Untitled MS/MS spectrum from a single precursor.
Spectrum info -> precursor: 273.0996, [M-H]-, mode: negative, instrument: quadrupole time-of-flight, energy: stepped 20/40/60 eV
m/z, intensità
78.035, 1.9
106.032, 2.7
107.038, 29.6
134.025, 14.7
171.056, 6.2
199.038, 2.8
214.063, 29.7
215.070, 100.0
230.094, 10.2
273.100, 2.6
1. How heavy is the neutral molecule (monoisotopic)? 274.1066
2. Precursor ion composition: C13H13N4O3-
3. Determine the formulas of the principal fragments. 230.094 C12H12N3O2-, 214.063 C11H8N3O2-, 134.025 C7H4NO2-
4. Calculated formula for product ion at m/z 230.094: C12H12N3O2-
5. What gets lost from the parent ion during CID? CHNO (isocyanic acid) to 230.094
6. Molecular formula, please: C13H14N4O3
7. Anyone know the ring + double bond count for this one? 9
8. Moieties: amide; benzene ring; pyrazole
9. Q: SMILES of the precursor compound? Cn1cc(C(=O)Nc2ccc(OCC(N)=O)cc2)cn1
